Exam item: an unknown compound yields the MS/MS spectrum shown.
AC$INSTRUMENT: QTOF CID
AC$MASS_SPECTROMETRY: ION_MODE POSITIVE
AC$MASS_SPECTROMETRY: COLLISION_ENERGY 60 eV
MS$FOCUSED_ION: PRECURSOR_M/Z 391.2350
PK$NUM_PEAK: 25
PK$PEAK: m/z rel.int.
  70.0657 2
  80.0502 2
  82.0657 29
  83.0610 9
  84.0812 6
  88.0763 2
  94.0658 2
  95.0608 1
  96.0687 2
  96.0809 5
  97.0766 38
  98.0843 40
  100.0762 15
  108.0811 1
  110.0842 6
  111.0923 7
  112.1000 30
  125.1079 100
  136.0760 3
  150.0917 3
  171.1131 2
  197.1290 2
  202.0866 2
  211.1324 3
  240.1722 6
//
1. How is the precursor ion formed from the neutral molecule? [M+H]+
2. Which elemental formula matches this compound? C20H30N4O4
3. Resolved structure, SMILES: c1(OC)ccc(NC(=O)C(C)N2CCN(CC(=O)N3CCOCC3)CC2)cc1
